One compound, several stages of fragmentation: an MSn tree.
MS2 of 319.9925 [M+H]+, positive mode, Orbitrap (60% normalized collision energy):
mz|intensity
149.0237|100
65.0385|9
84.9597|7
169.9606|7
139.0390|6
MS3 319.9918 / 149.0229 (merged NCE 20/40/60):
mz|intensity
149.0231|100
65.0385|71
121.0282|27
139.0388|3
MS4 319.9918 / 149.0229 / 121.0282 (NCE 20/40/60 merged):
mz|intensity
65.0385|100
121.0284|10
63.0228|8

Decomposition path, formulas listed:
C14H11BrNO3+, minus C6H6BrN gives C8H5O3+, minus CO gives C7H5O2+
1. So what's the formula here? C14H10BrNO3
2. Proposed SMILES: O=C(Nc1cccc(Br)c1)c1ccc2c(c1)OCO2
